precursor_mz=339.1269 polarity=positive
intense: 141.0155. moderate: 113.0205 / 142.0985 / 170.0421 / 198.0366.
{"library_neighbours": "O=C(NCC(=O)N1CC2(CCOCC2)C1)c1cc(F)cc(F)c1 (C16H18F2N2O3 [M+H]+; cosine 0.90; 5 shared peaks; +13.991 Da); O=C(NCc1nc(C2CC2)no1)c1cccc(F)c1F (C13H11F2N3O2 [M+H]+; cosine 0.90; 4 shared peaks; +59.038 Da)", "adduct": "[M+H]+", "formula": "C15H16F2N4O3", "fragments": "198.0366 C9H6F2NO2+; 170.0421 C8H6F2NO+; 142.0985 C6H12N3O+; 141.0155 C7H3F2O+; 113.0205 C6H3F2+", "smiles": "Cc1noc(C(C)N(C)C(=O)CNC(=O)c2cc(F)cc(F)c2)n1", "instrument": "Bruker timsTOF Pro 2", "collision_energy": "20/40/60 eV combined", "ccs": "171.9"}
